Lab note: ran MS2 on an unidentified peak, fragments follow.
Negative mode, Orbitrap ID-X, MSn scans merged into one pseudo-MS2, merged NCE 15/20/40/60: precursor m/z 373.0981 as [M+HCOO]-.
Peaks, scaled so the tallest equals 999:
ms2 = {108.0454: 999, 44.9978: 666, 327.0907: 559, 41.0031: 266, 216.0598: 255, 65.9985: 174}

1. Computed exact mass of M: 328.0994
2. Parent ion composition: C17H17N4O4S-
3. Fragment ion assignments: 327.0907 C16H15N4O2S-, 108.0454 C6H6NO-, 65.9985 C3NO-, 41.0031 C2HO-
4. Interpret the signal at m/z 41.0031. C2HO-
5. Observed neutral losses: CH2O2 (formic acid from the adduct) to 327.0907
6. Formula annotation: C16H16N4O2S
7. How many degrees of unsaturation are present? 11
8. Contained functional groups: amide, thiophene, pyrazole
9. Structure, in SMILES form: Cn1nc(-c2cccs2)cc1CNC(=O)c1cc(C2CC2)on1
